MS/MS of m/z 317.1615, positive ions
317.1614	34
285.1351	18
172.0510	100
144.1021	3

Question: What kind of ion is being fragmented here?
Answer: [M+H]+
Question: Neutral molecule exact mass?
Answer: 316.1535
Question: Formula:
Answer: C16H20N4O3
Question: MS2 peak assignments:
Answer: 285.1351 C15H17N4O2+, 172.0510 C9H6N3O+
Question: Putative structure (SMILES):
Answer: COCC1CC(OC)CN1C(=O)c1ccc(-c2ncn[nH]2)cc1
Question: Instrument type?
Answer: Bruker timsTOF Pro 2
Question: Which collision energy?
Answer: 20 eV
Question: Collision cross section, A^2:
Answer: 175.2
